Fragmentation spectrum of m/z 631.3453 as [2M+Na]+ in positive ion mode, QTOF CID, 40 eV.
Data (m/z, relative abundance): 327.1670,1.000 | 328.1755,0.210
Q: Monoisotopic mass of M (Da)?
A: 304.1787
Q: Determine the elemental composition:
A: C17H24N2O3
